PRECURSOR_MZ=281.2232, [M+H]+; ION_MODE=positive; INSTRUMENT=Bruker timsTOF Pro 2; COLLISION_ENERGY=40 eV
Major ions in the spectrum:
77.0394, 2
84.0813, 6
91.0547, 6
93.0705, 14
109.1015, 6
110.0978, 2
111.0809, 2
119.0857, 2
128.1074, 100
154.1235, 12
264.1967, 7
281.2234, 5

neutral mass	280.2151
fragments	154.1235 C9H16NO+; 128.1074 C7H14NO+; 93.0705 C7H9+
formula	C16H28N2O2
smiles	NC1CCCCCCC1C(=O)N1C2CCC1CC(O)C2
